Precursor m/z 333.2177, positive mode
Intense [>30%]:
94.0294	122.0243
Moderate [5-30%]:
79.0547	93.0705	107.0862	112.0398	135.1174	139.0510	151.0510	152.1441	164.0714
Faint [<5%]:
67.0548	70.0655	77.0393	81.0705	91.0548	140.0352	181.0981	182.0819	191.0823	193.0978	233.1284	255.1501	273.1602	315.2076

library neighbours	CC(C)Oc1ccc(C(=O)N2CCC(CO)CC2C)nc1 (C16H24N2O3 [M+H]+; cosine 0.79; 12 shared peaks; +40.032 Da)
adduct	[M+H]+
formula	C19H28N2O3
precursor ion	C19H29N2O3+
fragments	164.0714 C9H10NO2+, 152.1441 C10H18N+, 151.0510 C7H7N2O2+, 135.1174 C10H15+, 122.0243 C6H4NO2+, 107.0862 C8H11+, 94.0294 C5H4NO+, 93.0705 C7H9+
smiles	CC(C)Oc1ccc(C(=O)N2CCCC2C2CCCCC2O)nc1
instrument	Bruker timsTOF Pro 2
collision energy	40 eV
ccs	185.2
